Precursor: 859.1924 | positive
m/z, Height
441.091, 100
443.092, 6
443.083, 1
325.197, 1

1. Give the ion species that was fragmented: [2M+Na]+
2. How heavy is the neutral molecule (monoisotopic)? 418.1021
3. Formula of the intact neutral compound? C20H22N2O4S2
4. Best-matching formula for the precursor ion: C40H44N4NaO8S4+
5. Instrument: Bruker timsTOF Pro 2
6. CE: 40 eV
7. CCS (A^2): 273.1
